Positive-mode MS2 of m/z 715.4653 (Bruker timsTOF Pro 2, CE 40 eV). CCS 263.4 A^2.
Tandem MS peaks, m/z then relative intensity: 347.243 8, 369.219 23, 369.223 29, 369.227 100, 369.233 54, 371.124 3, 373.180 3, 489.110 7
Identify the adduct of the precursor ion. [2M+Na]+
What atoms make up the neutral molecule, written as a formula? C19H30N4O2
Key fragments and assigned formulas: 369.227 C19H30N4NaO2+
Degrees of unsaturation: 7
